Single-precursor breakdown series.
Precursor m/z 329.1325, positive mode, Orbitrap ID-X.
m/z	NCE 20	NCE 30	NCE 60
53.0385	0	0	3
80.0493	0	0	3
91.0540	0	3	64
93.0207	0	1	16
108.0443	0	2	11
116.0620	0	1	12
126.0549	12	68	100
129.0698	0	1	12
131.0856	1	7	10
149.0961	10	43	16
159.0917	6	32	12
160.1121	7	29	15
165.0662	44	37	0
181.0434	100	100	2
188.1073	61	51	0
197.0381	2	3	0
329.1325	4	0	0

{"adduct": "[M+H]+", "formula": "C18H20N2O2S", "smiles": "c1(OC)cccc(N(C)C(=S)Oc2ccc3c(c2)CCCC3)n1", "name": "Liranaftate"}
